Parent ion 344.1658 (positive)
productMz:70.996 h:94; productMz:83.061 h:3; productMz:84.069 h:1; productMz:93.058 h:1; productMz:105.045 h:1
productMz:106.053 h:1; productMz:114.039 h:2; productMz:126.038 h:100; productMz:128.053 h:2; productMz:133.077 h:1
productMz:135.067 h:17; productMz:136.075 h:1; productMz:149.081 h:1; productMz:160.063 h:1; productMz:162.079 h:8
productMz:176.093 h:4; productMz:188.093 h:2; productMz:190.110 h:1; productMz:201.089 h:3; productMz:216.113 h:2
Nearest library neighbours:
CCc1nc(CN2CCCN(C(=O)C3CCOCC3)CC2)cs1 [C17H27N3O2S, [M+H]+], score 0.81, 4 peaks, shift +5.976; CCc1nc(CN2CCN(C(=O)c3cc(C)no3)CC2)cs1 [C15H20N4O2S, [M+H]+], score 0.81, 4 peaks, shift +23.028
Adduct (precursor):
[M+H]+
Which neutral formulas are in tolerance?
C16H21N7S (+1.8 ppm), C14H28Cl2FN3O (-2.4 ppm), C18H21F4NO (+7.6 ppm), C9H26N7O3PS (+8.7 ppm); 46 CHNOPSFCl formulas within 10 ppm
Molecular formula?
C16H21N7S
Determine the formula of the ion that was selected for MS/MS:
C16H22N7S+
Any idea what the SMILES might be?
n1c(C)nn2nc(N3CCN(Cc4csc(CC)n4)CC3)ccc12
MS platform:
Bruker timsTOF Pro 2
CE:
60 eV
CCS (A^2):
188.1
